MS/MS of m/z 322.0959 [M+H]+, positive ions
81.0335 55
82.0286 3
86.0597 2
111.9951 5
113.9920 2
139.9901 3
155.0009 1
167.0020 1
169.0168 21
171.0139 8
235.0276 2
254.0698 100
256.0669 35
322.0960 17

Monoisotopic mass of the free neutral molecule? 321.0880. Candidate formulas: C15H16ClN3O3 (+1.9 ppm), C12H23Cl2F2NS (-3.1 ppm), C13H12F5N3O (-4.5 ppm), C9H16F4N3O3P (+6.5 ppm), C8H12F5N5O3 (+8.1 ppm); 66 CHNOPSFCl formulas within 10 ppm. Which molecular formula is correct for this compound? C15H16ClN3O3. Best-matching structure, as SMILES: c1ccc(CNc2ncc(C(=O)N3CCOCC3)cc2Cl)o1. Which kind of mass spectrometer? Bruker timsTOF Pro 2. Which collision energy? stepped 20/40/60 eV. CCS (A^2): 176.4.
